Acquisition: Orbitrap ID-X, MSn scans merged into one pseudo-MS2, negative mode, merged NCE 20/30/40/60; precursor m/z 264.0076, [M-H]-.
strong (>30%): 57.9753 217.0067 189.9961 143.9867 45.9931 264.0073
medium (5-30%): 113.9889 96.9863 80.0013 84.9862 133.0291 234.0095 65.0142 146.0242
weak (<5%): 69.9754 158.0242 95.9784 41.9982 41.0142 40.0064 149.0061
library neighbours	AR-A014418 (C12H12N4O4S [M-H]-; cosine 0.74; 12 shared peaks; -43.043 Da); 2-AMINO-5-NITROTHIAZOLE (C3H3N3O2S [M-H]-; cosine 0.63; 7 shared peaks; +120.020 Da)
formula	C10H7N3O4S
class	Benzene and substituted derivatives / Benzoic acids and derivatives
groups	amide, phenol, nitro, benzene ring, thiazole
smiles	c1cccc(C(=O)Nc2ncc([N+](=O)[O-])s2)c1O
name	Tizoxanide
